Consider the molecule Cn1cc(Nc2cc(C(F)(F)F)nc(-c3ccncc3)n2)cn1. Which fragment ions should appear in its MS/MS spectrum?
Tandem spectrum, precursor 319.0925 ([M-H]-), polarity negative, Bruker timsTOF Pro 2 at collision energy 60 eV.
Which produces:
100.0006 31
163.0171 5
164.0252 14
182.0163 11
183.0243 7
184.0317 29
190.0287 40
204.0384 9
209.0278 100
211.0431 60
229.0343 57
237.0391 17
238.0604 5
250.0479 13
277.0589 5
